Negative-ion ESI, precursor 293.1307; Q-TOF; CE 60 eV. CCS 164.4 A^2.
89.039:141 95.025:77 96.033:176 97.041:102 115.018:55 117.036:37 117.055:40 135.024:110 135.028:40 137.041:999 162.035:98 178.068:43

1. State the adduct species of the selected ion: [M-H]-
2. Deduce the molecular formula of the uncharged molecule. C15H19FN2O3
3. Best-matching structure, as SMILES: CCC(CO)NC(=O)NC(C)c1cc2cccc(F)c2o1
